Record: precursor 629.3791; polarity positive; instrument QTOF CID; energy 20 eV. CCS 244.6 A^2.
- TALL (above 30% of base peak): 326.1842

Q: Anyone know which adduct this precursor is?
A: [2M+Na]+
Q: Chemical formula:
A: C17H25N3O2
Q: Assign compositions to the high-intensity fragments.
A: 326.1842 C17H25N3NaO2+
